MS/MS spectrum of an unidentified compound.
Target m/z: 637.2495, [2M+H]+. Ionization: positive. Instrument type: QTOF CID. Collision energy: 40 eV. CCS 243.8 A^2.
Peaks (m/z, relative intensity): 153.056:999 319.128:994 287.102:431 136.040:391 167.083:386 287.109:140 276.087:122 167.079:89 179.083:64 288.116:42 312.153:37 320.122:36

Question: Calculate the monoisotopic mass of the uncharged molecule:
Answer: 318.1216
Question: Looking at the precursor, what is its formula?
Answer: C32H37N4O10+
Question: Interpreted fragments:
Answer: 319.128 C16H19N2O5+; 287.102 C15H15N2O4+; 153.056 C8H9O3+
Question: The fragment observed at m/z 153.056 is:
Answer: C8H9O3+
Question: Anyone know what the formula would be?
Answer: C16H18N2O5
Question: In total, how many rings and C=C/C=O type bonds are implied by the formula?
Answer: 9
Question: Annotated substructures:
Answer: ester; amide; methoxy; pyridine; furan
Question: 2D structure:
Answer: COC(=O)c1cc(CN(C)C(=O)c2ccc(O)nc2C)oc1C
